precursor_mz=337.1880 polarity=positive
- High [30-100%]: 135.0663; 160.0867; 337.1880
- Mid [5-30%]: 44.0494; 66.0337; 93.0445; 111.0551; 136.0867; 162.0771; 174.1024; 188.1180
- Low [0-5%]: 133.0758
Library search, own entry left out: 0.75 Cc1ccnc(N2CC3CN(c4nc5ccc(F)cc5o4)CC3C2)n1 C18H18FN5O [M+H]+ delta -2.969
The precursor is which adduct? [M+H]+
Which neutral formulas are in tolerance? C13H25FN4O5 (-0.5 ppm), C9H21F5N8 (-0.6 ppm), C17H20N8 (-1.1 ppm), C16H30ClFN2S (+1.5 ppm), C14H29FN4S2 (-3.1 ppm); 12 CHNOPSFCl formulas within 5 ppm
What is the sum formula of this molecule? C17H20N8
Product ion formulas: 160.0867 C9H10N3+; 136.0867 C7H10N3+; 135.0663 C6H7N4+; 93.0445 C5H5N2+; 66.0337 C4H4N+
What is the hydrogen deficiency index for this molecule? 12
Identify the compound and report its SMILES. Cc1ccnc(N2CC3CN(c4cc(C)nc5ncnn45)CC3C2)n1
Instrument: Orbitrap ID-X, MSn scans merged into one pseudo-MS2
Collision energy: NCE 20/40/45/60 merged
